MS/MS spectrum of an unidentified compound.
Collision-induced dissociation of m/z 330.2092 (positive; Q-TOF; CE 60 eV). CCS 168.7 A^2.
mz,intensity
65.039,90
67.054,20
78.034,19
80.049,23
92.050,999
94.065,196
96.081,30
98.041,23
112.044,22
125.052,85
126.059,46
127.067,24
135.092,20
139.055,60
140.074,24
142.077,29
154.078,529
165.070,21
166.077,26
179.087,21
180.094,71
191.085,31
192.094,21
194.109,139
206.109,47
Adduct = [M+H]+
Formula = C18H24FN5
Smiles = CCc1ncnc(N2CCC(CN(C)Cc3cccnc3)C2)c1F
Name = {[1-(6-ethyl-5-fluoropyrimidin-4-yl)pyrrolidin-3-yl]methyl}(methyl)[(pyridin-3-yl)methyl]amine
